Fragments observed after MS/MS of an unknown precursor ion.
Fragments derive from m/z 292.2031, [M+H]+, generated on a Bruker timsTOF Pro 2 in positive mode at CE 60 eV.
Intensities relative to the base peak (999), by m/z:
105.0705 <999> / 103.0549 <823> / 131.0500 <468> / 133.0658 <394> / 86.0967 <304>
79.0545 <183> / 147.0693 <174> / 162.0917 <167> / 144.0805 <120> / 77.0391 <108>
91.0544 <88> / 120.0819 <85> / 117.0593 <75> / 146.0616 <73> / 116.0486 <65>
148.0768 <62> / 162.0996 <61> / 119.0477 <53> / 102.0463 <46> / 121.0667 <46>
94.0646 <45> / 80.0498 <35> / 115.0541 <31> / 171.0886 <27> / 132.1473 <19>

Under [M+H]+, neutral M equals 292.2031 - 1.0073 = 291.1958 Da.
Formula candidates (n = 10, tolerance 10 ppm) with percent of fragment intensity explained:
C16H25N3O2 +3.9 ppm, 96%
C11H26ClN7 +6.9 ppm, 33%
C11H23F2N7 -8.5 ppm, 24%
C9H22FN9O +9.2 ppm, 30%
C21H25N -9.9 ppm, 65%
No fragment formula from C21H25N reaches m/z 131.0500, yet C16H25N3O2 explains it as C9H7O+.
With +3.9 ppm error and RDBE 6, C16H25N3O2 fits the fragments better than the alternatives.
Assigned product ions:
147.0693 C9H9NO+, loss of C7H17N2O
133.0658 C9H9O+, loss of C7H17N3O
131.0500 C9H7O+, loss of C7H19N3O
105.0705 C8H9+, loss of C8H17N3O2
103.0549 C8H7+, loss of C8H19N3O2
86.0967 C5H12N+, loss of C11H14N2O2
79.0545 C6H7+, loss of C10H19N3O2
Compound: N-methyl-3-(2-{2-[methyl(propan-2-yl)amino]acetamido}ethyl)benzamide. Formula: C16H25N3O2. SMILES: CNC(=O)c1cccc(CCNC(=O)CN(C)C(C)C)c1.
